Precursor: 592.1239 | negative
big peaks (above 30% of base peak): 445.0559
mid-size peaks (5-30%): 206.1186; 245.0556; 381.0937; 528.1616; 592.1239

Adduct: [M-H]-. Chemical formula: C34H27NO5S2. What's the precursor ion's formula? C34H26NO5S2-. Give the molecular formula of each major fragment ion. 528.1616 C34H26NO3S-; 445.0559 C25H17O4S2-. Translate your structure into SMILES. COc1ccc(C(=O)c2ccccc2-c2ccc3c(c2)S(=O)(=O)Cc2cc(C(=O)NCc4ccc(C)cc4)sc2-3)cc1. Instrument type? Orbitrap ID-X. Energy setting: NCE 30%.
